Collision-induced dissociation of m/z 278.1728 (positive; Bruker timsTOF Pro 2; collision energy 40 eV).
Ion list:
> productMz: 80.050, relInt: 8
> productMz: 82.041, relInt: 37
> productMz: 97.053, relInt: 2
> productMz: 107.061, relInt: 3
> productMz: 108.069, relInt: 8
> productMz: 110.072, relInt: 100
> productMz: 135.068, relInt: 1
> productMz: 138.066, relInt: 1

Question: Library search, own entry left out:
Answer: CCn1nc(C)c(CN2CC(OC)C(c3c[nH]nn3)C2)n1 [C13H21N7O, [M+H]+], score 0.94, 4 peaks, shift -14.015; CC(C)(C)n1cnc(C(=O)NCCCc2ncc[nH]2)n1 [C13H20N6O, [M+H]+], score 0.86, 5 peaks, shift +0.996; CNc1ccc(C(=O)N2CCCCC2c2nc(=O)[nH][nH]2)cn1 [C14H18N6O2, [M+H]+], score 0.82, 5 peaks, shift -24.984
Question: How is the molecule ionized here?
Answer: [M+H]+
Question: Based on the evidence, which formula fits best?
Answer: C12H19N7O
Question: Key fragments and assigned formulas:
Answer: 110.072 C5H8N3+; 108.069 C6H8N2+; 82.041 C3H4N3+; 80.050 C5H6N+
Question: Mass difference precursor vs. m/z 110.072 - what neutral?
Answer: C7H12N4O
Question: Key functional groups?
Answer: methoxy, tertiary amine, pyrrolidine
Question: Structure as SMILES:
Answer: c1nn(CC)nc1CN1CC(OC)C(c2c[nH]nn2)C1
